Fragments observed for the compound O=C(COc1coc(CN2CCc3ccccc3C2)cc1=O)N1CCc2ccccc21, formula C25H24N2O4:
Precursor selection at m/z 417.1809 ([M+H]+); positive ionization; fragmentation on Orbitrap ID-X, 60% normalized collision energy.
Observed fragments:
strong (>30%): 111.0437 [C6H7O2+] 166.0498 [C8H8NO3+] 146.0962 [C10H12N+] 109.0281 [C6H5O2+] 132.0805 [C9H10N+] 83.0488 [C5H7O+] 55.0539 [C4H7+] 81.0331 [C5H5O+] 138.0310 [C7H6O3+] 139.0388 [C7H7O3+]
medium (5-30%): 53.0383 [C4H5+] 170.0965 [C12H12N+] 130.0649 [C9H8N+] 125.0230 [C6H5O3+] 127.0386 [C6H7O3+] 105.0696 [C8H9+] 194.0451 [C9H8NO4+] 182.0965 [C13H12N+] 156.0805 184.1121 [C13H14N+]
